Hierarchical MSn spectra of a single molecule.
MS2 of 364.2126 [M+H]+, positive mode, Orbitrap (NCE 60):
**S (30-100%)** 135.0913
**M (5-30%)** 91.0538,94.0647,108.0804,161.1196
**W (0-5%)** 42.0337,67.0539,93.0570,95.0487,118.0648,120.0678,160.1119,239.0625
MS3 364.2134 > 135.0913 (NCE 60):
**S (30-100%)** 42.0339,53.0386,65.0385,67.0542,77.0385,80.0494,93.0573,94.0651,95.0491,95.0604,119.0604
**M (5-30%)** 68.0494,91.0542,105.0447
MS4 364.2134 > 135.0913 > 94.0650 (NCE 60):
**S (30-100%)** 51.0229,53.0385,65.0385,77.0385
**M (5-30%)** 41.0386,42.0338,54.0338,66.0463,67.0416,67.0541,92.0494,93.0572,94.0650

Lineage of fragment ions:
C21H26N5O+ -(C13H15N3O)-> C8H11N2+ -(C2H3N)-> C6H8N+
Which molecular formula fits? C21H25N5O
SMILES: CCc1c(C(=O)NC2CCCc3nn(C)cc32)cnn1Cc1ccccc1
